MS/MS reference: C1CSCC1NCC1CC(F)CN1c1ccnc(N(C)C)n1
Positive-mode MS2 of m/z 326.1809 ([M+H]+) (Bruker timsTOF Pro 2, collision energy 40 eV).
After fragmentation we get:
> 326.1822 0.05 C15H25FN5S+
> 223.1358 1.00 C11H16FN4+
> 211.1351 0.02 C10H16FN4+
> 203.1297 0.36 C11H15N4+
> 189.1142 0.03 C10H13N4+
> 188.1058 0.02 C10H12N4+
> 177.1141 0.04 C9H13N4+
> 164.1063 0.04 C8H12N4+
> 124.0888 0.03
> 122.0720 0.07 C6H8N3+
> 87.0270 0.07 C4H7S+
CCS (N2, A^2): 172.1
